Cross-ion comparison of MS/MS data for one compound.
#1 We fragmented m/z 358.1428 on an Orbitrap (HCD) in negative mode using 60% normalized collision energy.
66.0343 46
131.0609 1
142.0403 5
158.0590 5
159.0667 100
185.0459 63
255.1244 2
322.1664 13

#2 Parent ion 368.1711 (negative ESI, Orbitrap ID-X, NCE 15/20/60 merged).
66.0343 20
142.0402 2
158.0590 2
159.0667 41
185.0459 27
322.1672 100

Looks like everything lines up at 323.1734 from 358.1428 as [M+Cl]-; 323.1729 from 368.1711 as [M+HCOO]- neutral.
Formula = C18H21N5O
Fragments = from the [M+Cl]- precursor, 322.1664 C18H20N5O-, 185.0459 C9H5N4O-, 159.0667 C8H7N4-, 158.0590 C8H6N4-, 66.0343 C4H4N-
Smiles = CC(C)CC(C(=O)Nc1cccc(-c2ncn[nH]2)c1)n1cccc1
